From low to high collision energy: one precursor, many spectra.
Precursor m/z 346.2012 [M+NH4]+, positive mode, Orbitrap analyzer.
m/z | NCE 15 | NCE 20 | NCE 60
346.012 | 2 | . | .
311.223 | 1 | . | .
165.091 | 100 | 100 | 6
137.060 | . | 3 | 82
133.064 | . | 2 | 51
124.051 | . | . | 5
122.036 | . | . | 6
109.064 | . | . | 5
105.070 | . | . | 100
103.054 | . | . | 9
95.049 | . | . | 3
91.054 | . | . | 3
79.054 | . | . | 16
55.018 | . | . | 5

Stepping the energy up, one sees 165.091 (C10H13O2+) lose its lead to 105.070 (C8H9+).
formula: C20H24O4
name: 2-methoxy-4-{2-[2-methoxy-4-(prop-2-en-1-yl)phenoxy]propyl}phenol
smiles: C=CCc1ccc(OC(C)Cc2ccc(O)c(OC)c2)c(OC)c1
